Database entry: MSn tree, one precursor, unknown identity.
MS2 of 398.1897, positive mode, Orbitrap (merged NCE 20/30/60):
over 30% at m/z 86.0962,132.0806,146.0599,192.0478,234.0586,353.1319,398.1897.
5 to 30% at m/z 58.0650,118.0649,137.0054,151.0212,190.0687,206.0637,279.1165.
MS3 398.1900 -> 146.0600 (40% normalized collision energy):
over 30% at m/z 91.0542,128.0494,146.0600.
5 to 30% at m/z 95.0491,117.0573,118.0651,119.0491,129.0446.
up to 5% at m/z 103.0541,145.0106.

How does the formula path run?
C22H28N3O2S+ -(C13H20N2OS)-> C9H8NO+
Ionized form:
[M+H]+
Q: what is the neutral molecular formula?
C22H27N3O2S
Structure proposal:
C(=O)(NCC(C)NCC)c1ccccc1SCC(=O)N1CCc2ccccc21
